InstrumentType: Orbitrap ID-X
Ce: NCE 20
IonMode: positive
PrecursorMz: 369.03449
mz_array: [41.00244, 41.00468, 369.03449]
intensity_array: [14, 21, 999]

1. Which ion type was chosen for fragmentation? [M+H]+
2. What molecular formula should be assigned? C17H13BrN4O
3. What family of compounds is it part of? Organoheterocyclic compounds > Diazanaphthalenes > Benzodiazines
4. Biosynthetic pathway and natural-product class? Alkaloids > Anthranilic acid alkaloids
5. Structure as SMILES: C=CC(=O)Nc1ccc2ncnc(Nc3cccc(Br)c3)c2c1
